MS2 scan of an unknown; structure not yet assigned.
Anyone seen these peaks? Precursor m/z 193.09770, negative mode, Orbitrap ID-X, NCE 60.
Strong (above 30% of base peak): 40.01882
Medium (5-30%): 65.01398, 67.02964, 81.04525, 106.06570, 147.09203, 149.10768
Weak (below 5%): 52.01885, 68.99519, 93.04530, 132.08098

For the [M-H]- case the neutral comes to 193.09770 + 1.0073 = 194.1050 Da.
Against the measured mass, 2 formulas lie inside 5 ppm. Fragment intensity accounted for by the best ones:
C5H15ClN6 +1.6 ppm, 58%
C10H14N2O2 -2.8 ppm, 99%
m/z 149.10768 is explained by C10H14N2O2 as C9H13N2-; no subformula of C5H15ClN6 matches it.
best_formula=C10H14N2O2 ppm_error=-2.8 rdbe=5
Fragment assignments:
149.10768 C9H13N2-, loss of carbon dioxide (CO2)
147.09203 C9H11N2-, loss of formic acid (or H2O + CO) (CH2O2)
106.06570 C7H8N-, loss of C3H5NO2
81.04525 C4H5N2-, loss of C6H8O2
67.02964 C3H3N2-, loss of C7H10O2
65.01398 C3HN2-, loss of C7H12O2
Structure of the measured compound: 3-cyclohexyl-1H-pyrazole-5-carboxylic acid, C10H14N2O2, C1CCCC(c2cc(C(=O)O)n[nH]2)C1.
